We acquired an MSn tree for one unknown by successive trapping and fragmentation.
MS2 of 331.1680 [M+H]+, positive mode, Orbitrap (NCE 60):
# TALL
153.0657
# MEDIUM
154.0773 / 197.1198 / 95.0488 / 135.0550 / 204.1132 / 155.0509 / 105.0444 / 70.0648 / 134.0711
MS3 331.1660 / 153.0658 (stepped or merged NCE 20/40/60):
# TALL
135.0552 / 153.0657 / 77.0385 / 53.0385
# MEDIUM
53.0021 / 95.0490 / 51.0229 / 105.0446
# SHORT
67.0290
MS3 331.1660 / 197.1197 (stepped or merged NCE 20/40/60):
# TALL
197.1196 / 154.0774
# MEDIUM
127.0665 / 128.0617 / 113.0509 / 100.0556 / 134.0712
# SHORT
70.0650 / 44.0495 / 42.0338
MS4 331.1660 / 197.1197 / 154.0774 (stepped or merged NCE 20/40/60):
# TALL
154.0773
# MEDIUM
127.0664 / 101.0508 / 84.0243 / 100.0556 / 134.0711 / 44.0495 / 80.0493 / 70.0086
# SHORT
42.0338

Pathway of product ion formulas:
C16H20FN6O+, minus C7H6N2O gives C9H14FN4+, minus C2H5N gives C7H9FN3+
formula: C16H19FN6O
smiles: c1c(C(=O)N2CCN(c3ncnc(C)c3F)CC2)n[nH]c1C1CC1
